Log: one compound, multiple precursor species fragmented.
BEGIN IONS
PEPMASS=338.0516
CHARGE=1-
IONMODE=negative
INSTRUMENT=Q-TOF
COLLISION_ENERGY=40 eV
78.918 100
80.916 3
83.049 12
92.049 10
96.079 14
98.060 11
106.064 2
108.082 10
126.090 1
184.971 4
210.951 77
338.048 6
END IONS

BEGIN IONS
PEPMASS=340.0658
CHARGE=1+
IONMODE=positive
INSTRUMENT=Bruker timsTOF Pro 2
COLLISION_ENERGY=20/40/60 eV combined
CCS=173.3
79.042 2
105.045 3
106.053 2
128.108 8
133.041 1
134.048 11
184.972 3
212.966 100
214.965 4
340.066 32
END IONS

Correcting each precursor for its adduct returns 339.0589 from 338.0516 as [M-H]-, 339.0585 from 340.0658 as [M+H]+.
Proposed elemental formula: C14H18BrN3O2. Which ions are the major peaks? from the [M-H]- precursor, 210.951 C7H4BrN2O-, 98.060 C5H8NO-, 92.049 C6H6N-, 83.049 C5H7O-, 78.918 Br-. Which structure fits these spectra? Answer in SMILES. Cc1ncc(Br)cc1NC(=O)N1CCOCC2(CC2)C1.
